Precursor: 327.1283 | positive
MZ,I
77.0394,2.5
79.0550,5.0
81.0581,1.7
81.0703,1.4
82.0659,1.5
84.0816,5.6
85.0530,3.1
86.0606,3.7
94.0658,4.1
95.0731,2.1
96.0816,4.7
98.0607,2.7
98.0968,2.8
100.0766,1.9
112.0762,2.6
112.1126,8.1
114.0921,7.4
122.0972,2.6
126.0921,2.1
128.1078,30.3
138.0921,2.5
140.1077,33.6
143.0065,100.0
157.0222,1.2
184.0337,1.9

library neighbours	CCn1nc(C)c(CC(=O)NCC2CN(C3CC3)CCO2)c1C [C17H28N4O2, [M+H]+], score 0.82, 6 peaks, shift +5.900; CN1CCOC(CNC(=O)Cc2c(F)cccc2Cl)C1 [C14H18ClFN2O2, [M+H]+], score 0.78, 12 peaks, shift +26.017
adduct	[M+H]+
candidate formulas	C14H25ClFO3P (-1.1 ppm), C14H16F6N2 (-2.3 ppm), C16H23ClN2OS (-2.9 ppm), C16H20ClFN2O2 (+4.0 ppm), C10H23N4O4PS (+10.0 ppm); 53 CHNOPSFCl formulas within 10 ppm
formula	C16H20ClFN2O2
precursor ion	C16H21ClFN2O2+
smiles	O=C(Cc1ccc(F)cc1Cl)NCC1CN(C2CC2)CCO1
instrument	Bruker timsTOF Pro 2
collision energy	40 eV
ccs	172.4
